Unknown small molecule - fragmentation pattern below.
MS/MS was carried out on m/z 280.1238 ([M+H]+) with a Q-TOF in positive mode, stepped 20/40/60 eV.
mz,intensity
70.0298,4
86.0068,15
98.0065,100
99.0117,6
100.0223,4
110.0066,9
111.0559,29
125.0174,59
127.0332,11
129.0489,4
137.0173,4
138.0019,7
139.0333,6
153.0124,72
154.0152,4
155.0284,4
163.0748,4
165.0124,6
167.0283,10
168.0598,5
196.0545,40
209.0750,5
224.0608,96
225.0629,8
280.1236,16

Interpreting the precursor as [M+H]+ gives M = 280.1238 - 1.0073, i.e. 279.1165 Da.
How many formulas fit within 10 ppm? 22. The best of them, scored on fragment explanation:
C9H18FN5O2S 0.0 ppm, 50%
C10H22N3O2PS -1.8 ppm, 49%
C12H17N5OS +4.1 ppm, 96%
C11H19ClFN3O2 +5.5 ppm, 69%
C10H19FN3O3P +6.2 ppm, 66%
Note: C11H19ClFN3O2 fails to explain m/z 98.0065, but C12H17N5OS accounts for it as C4H4NS+.
Assigned: C12H17N5OS; ppm error +4.1; rings + double bonds 7.
Explained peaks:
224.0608 C8H10N5OS+, loss of butene (C4H8)
153.0124 C6H5N2OS+, loss of C6H13N3
139.0333 C6H7N2S+, loss of C6H11N3O
138.0019 C6H4NOS+, loss of C6H14N4
127.0332 C5H7N2S+, loss of C7H11N3O
125.0174 C5H5N2S+, loss of C7H13N3O
110.0066 C5H4NS+, loss of C7H14N4O
98.0065 C4H4NS+, loss of C8H14N4O
86.0068 C3H4NS+, loss of C9H14N4O
Substructure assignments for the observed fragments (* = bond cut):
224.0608 *n1cc(C(=O)N(C)Cc2nccs2)nn1
153.0124 *C(=O)N(C)Cc1nccs1
127.0332 *N(C)Cc1nccs1
125.0174 *N(C)Cc1nccs1
Solution: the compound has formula C12H17N5OS and SMILES CN(Cc1nccs1)C(=O)c1cn(C(C)(C)C)nn1.
